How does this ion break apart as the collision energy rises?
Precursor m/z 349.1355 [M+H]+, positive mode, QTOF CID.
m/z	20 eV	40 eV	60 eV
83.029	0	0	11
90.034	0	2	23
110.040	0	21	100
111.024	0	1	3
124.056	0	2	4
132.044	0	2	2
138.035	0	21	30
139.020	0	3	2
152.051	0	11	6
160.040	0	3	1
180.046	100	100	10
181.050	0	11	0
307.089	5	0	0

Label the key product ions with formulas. 152.051 C8H7FNO+, 138.035 C7H5FNO+, 110.040 C6H5FN+, 90.034 C6H4N+, 83.029 C5H4F+. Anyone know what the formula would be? C18H18F2N2O3. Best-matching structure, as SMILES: O=C(C)Nc1cc(C(=O)Nc2cc(F)ccc2OC(C)C)ccc1F.
